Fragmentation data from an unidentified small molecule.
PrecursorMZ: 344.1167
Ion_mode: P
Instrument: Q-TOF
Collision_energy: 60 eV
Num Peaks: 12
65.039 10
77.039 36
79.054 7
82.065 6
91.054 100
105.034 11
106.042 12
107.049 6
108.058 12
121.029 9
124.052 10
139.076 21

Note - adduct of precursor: [M+H]+. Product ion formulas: 139.076 C8H11O2+, 108.058 C7H8O+, 106.042 C7H6O+, 105.034 C7H5O+, 91.054 C7H7+, 79.054 C6H7+, 77.039 C6H5+, 65.039 C5H5+. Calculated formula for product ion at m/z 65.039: C5H5+. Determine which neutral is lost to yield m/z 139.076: C7H11NO4S. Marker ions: 77.039 = phenyl. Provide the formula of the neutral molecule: C15H21NO6S. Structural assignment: COc1cc(S(=O)(=O)N2CCC(C(=O)O)CC2)c(OC)cc1C.
